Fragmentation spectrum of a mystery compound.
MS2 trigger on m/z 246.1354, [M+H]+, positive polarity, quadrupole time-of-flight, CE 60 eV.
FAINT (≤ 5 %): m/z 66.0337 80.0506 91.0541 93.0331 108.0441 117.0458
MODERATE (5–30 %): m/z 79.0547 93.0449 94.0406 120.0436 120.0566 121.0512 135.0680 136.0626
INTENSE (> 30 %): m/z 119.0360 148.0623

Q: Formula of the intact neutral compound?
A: C12H15N5O
Q: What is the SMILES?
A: c1nc(N2CCC3(CCOC3)C2)c2cn[nH]c2n1
